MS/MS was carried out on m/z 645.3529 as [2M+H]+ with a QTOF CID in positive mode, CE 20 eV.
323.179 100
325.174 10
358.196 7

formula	C17H26N2O2S
fragments	323.179 C17H27N2O2S+
